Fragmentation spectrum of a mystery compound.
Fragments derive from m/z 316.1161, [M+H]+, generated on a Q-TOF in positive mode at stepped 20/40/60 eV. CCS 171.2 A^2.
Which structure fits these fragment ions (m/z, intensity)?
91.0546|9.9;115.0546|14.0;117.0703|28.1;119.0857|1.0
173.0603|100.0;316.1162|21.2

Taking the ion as [M+H]+, the neutral mass is 316.1161 - 1.0073 = 315.1088 Da.
Filtering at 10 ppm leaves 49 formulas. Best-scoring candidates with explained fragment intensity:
C10H14FN7O4 -1.0 ppm, 100%
C15H16F3NO3 +1.9 ppm, 100%
C11H18N5O4P -2.6 ppm, 100%
C13H13N7O3 +2.7 ppm, 100%
C17H17NO5 -5.9 ppm, 100%
Both C15H16F3NO3 and C13H13N7O3 account for the product ions equally. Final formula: C15H16F3NO3 (+1.9 ppm, RDBE 7).
How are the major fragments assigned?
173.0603 C11H9O2+, loss of C4H8F3NO
117.0703 C9H9+, loss of C6H8F3NO3
115.0546 C9H7+, loss of C6H10F3NO3
Explained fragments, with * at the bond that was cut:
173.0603 *C(=O)c1cc2cc(C)c(C)cc2o1
Hit: 5,6-dimethyl-N-(4,4,4-trifluoro-3-hydroxybutyl)-1-benzofuran-2-carboxamide, C15H16F3NO3, Cc1cc2cc(C(=O)NCCC(O)C(F)(F)F)oc2cc1C
